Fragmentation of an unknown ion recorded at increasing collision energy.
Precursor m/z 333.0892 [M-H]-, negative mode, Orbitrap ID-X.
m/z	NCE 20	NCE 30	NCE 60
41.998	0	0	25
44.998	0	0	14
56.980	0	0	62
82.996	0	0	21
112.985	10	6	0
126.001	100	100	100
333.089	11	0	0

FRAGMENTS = 126.001 C5H4NOS-; 82.996 C4H3S-; 41.998 CNO-
FORMULA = C14H17F3N2O2S
SMILES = NC(=O)c1ccc(C(=O)NCC2CCC(C(F)(F)F)CC2)s1
